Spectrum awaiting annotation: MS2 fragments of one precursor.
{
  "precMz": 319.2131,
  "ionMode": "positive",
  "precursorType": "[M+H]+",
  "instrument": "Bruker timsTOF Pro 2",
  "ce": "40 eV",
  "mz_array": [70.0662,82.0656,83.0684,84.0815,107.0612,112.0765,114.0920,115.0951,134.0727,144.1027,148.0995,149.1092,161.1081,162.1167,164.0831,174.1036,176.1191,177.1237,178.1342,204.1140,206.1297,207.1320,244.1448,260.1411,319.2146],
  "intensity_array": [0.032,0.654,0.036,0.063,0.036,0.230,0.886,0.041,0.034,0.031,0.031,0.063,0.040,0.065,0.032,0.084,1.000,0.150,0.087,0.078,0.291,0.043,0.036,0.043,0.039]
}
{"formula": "C17H26N4O2", "groups": "amide, methoxy, tertiary amine, pyridine, pyrrolidine", "smiles": "COC1CC(C(=O)NCc2ccnc(N3CCCC3)c2)N(C)C1", "name": "(2S,4S)-4-methoxy-1-methyl-N-{[2-(pyrrolidin-1-yl)pyridin-4-yl]methyl}pyrrolidine-2-carboxamide"}
